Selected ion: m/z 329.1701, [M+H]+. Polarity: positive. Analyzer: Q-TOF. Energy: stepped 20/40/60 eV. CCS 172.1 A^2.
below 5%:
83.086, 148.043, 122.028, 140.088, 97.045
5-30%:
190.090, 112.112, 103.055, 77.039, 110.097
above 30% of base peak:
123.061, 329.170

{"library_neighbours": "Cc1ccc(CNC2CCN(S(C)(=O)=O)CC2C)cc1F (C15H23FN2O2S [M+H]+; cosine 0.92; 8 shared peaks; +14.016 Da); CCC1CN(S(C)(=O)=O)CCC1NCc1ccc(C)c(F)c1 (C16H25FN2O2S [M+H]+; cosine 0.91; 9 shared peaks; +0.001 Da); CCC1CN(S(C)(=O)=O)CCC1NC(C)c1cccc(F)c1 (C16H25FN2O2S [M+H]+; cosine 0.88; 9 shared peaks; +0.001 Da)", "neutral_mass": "328.1621", "formula": "C16H25FN2O2S", "precursor_ion": "C16H26FN2O2S+", "fragments": "190.090 C8H16NO2S+, 123.061 C8H8F+, 112.112 C7H14N+, 103.055 C8H7+, 77.039 C6H5+", "smiles": "CCC1CN(S(C)(=O)=O)CCC1NCc1cc(C)ccc1F"}
